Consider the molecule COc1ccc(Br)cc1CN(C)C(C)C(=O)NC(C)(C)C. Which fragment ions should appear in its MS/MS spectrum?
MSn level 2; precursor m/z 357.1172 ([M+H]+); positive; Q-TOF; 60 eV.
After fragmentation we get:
#  m/z  Intensität [%]  Zuordnung
1  198.975  10  C8H8BrO+
2  168.965  100  C7H6Br+
3  120.057  7  C8H8O+
4  92.062  19  C7H8+
5  90.047  99  C7H6+
6  89.039  42  C7H5+
Ion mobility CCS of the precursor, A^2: 178.7
